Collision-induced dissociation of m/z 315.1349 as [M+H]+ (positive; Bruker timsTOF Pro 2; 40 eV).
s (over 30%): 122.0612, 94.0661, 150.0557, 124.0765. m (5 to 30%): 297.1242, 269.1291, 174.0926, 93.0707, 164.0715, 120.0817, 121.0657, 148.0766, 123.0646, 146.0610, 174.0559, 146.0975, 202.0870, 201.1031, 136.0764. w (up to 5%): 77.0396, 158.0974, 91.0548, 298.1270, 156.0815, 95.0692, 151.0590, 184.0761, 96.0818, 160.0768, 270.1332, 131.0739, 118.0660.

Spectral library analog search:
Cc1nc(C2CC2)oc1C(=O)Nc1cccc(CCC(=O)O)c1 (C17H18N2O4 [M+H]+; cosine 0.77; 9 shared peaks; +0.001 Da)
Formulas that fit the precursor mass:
C16H23ClO4 (-2.7 ppm), C17H18N2O4 (+3.1 ppm), C14H22N2O4S (-7.7 ppm), C14H28ClFS2 (-9.2 ppm); 48 CHNOPSFCl formulas within 10 ppm
So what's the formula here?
C17H18N2O4
Molecular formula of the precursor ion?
C17H19N2O4+
Peak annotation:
297.1242 C17H17N2O3+; 150.0557 C8H8NO2+; 124.0765 C7H10NO+; 122.0612 C7H8NO+; 94.0661 C6H8N+
Q: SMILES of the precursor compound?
Cc1cc(C)c(C(=O)O)cc1NC(=O)c1oc(C2CC2)nc1C
